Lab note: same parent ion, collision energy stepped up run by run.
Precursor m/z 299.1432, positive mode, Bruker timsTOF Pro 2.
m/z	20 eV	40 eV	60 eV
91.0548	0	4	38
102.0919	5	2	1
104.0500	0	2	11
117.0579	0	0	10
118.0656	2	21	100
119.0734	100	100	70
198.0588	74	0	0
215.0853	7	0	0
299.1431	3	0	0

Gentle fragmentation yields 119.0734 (C8H9N+) as the main ion, while stronger fragmentation makes 118.0656 (C8H8N+) the main ion.
Question: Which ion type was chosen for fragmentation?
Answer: [M+H]+
Question: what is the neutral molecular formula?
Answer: C14H22N2O3S
Question: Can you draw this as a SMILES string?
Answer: CC(C)CC(=O)NC(C)c1ccccc1NS(C)(=O)=O
